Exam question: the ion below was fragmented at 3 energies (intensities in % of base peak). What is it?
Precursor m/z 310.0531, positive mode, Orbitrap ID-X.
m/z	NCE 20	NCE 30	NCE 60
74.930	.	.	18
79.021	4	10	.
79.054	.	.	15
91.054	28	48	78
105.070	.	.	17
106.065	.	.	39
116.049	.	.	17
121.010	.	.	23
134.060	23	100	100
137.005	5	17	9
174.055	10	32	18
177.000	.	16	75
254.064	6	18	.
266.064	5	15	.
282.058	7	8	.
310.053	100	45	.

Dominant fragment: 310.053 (C17H12NO3S+) at low energy, 134.060 (C8H8NO+) at high energy.
1. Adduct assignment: [M+H-H2O]+
2. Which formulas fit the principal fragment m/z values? 266.064 C16H12NOS+, 254.064 C15H12NOS+, 177.000 C9H5O2S+, 174.055 C10H8NO2+, 137.005 C7H5OS+, 134.060 C8H8NO+, 121.010 C7H5S+, 116.049 C8H6N+
3. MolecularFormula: C17H13NO4S
4. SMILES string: Cn1c(=O)c(Sc2ccccc2C(=O)O)c(O)c2ccccc21
